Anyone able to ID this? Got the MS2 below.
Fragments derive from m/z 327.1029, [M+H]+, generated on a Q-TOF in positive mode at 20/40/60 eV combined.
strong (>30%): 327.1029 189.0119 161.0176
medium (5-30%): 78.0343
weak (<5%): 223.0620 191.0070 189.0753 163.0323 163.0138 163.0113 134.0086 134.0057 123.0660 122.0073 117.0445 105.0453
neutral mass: 326.0950
precursor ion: C15H15N6OS+
fragments: 189.0119 C9H5N2OS+, 161.0176 C8H5N2S+, 105.0453 C6H5N2+, 78.0343 C5H4N+
formula: C15H14N6OS
groups: amide; pyridine; thiazole
smiles: Cc1nnc2n1CCN(C(=O)c1cnc(-c3ccccn3)s1)C2
